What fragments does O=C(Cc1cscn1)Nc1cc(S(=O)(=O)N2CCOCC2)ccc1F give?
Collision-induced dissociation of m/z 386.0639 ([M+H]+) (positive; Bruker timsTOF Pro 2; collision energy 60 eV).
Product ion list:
mz 70.9958 intens 0.20, mz 98.0066 intens 1.00, mz 110.0408 intens 0.04 "C6H5FN+", mz 126.0012 intens 0.08 "C5H4NOS+"
